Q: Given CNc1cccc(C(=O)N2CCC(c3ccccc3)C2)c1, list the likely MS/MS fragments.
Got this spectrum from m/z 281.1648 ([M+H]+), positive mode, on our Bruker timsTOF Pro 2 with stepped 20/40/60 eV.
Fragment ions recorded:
m/z (Th)	relative abundance
77.0393	16
79.0549	14
91.0549	29
106.0657	48
115.0548	4
116.0625	6
129.0702	5
131.0858	24
134.0605	54
174.0917	3
281.1657	100
Ion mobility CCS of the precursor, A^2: 171.6
